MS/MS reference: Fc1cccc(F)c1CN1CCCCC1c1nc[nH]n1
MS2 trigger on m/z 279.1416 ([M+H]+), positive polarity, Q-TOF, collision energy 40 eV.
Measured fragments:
127.0359 100
210.1093 60
